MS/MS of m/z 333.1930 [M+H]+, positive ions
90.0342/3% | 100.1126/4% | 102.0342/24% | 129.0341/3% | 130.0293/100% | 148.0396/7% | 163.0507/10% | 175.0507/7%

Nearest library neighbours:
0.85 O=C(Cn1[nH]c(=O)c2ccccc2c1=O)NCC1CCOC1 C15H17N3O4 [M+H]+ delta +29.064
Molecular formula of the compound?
C17H24N4O3
Ion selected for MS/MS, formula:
C17H25N4O3+
Assign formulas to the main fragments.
175.0507 C9H7N2O2+, 163.0507 C8H7N2O2+, 100.1126 C6H14N+
SMILES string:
CC(C)C(CNC(=O)Cn1[nH]c(=O)c2ccccc2c1=O)N(C)C
MS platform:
Bruker timsTOF Pro 2
Energy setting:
60 eV
Collision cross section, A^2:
183.6
